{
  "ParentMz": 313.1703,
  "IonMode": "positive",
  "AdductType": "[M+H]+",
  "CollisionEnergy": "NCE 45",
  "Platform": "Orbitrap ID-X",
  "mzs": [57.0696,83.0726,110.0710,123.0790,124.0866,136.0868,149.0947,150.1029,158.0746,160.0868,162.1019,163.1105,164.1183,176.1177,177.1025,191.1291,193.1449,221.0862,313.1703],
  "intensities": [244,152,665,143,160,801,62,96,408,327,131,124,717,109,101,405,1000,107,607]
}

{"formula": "C14H24N4O2S", "smiles": "CC(C)CS(=O)(=O)N1CCCC(c2nnc3n2CCC3)C1"}
